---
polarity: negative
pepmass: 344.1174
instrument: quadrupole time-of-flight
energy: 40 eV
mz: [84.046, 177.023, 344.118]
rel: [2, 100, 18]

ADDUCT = [M-H]-
FORMULA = C18H20ClN3O2
FRAGMENTS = 177.023 C9H6ClN2-
NAME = N-(5-chloroquinolin-2-yl)-3-methyl-2-(2-oxopyrrolidin-1-yl)butanamide
SMILES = CC(C)C(C(=O)Nc1ccc2c(Cl)cccc2n1)N1CCCC1=O
